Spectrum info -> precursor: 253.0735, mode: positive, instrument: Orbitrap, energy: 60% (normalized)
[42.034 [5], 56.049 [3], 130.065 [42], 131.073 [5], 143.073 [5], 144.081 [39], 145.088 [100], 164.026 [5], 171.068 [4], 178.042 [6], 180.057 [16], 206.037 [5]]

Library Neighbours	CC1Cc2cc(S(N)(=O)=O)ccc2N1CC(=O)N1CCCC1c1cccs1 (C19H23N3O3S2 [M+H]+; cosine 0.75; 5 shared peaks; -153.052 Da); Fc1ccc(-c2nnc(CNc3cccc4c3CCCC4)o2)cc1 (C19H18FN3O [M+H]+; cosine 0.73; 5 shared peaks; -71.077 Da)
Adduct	[M+H]+
Neutral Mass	252.0666
Formula	C12H13ClN2O2
Smiles	O=C1Nc2ccc(Cl)cc2C2(CCNCC2)O1
